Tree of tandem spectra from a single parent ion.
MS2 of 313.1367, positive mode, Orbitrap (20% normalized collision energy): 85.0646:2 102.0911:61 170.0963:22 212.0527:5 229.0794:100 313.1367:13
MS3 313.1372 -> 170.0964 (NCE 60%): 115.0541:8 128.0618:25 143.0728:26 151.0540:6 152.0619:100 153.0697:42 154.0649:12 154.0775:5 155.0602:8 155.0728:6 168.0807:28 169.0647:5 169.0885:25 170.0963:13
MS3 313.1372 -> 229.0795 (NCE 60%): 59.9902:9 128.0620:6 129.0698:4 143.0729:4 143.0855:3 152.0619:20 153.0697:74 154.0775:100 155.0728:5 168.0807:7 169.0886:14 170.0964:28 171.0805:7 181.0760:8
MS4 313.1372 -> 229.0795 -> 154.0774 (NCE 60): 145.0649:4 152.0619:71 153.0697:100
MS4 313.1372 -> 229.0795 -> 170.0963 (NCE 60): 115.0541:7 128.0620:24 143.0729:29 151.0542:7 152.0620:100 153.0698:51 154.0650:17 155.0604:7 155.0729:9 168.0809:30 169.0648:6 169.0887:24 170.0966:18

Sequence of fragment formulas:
C18H21N2OS+ -(C6H9NOS)-> C12H12N+
C18H21N2OS+ -(C5H8O)-> C13H13N2S+ -(CH3N2S)-> C12H10+
C18H21N2OS+ -(C5H8O)-> C13H13N2S+ -(CHNS)-> C12H12N+
What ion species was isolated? [M+H]+. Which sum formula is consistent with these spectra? C18H20N2OS. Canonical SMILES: CC(C)CC(=O)NC(=S)Nc1ccc2c3c(cccc13)CC2.
